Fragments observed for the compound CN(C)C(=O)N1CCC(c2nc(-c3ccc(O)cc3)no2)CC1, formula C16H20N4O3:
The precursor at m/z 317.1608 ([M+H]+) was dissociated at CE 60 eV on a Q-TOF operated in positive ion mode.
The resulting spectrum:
- +++ [above 30% of base peak]: 133.040
- ++ [5-30%]: 72.045 81.034 93.034 161.035
